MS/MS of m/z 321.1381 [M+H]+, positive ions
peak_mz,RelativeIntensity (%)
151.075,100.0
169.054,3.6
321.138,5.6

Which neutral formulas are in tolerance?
C15H20N4O2S (+0.4 ppm), C13H22FN2O4P (+2.2 ppm), C10H15F3N8O (-4.0 ppm); 24 CHNOPSFCl formulas within 5 ppm
Which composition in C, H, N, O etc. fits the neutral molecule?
C15H20N4O2S
What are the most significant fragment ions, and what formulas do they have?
169.054 C6H9N4S+; 151.075 C9H11O2+
Propose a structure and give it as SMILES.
c1c(CN2CCN(c3cnsn3)CC2)cc(OC)cc1OC
MS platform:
Orbitrap ID-X
Energy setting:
NCE 30
